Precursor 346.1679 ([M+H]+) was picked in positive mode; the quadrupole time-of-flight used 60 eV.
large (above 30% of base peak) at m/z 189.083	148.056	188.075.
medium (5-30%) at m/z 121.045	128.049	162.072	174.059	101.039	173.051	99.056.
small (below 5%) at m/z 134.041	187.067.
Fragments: 189.083 C11H10FN2+, 188.075 C11H9FN2+, 187.067 C11H8FN2+, 174.059 C10H7FN2+, 173.051 C10H6FN2+, 134.041 C8H5FN+, 99.056 C4H7N2O+
Formula: C17H20FN5O2
Rdbe: 10
Smiles: Cn1ccnc1C(NC(=O)N1CCNC(=O)CC1)c1cccc(F)c1
Name: N-[(3-fluorophenyl)(1-methyl-1H-imidazol-2-yl)methyl]-5-oxo-1,4-diazepane-1-carboxamide
